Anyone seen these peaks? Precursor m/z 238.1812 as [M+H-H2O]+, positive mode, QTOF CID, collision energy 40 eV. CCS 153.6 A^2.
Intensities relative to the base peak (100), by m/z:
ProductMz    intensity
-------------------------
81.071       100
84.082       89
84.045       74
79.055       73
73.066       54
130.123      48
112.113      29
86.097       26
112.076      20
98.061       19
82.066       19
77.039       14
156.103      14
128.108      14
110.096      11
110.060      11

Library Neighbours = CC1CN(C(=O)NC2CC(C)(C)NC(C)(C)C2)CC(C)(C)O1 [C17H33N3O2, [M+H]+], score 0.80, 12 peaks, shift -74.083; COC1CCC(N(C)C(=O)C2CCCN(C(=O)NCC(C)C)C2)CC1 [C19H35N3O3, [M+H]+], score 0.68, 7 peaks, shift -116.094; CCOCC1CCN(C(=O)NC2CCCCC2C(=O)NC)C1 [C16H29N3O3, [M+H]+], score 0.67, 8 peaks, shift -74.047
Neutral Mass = 255.1834
Formula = C14H25NO3
Fragments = 130.123 C7H16NO+; 112.113 C7H14N+; 86.097 C5H12N+; 84.082 C5H10N+; 84.045 C4H6NO+; 81.071 C6H9+; 79.055 C6H7+; 73.066 C4H9O+
Smiles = CC1(C)CN(C(=O)CC(C)(O)C2CC2)CCCO1
Name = 3-cyclopropyl-1-(2,2-dimethyl-1,4-oxazepan-4-yl)-3-hydroxybutan-1-one
